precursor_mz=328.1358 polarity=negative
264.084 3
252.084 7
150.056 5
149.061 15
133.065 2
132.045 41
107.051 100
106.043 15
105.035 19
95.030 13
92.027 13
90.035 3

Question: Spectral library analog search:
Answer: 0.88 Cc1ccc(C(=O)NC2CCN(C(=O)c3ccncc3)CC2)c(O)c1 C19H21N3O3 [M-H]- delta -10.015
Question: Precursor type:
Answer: [M-H]-
Question: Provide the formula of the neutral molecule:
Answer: C19H20FNO3
Question: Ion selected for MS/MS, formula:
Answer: C19H19FNO3-
Question: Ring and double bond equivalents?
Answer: 10
Question: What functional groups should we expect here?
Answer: amide; phenol; benzene ring; aryl fluoride
Question: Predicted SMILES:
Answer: Cc1ccc(C(=O)NC2(c3ccc(F)cc3)CCOCC2)c(O)c1
Question: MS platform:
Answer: Bruker timsTOF Pro 2
Question: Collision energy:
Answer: 60 eV
Question: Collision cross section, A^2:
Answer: 179.9
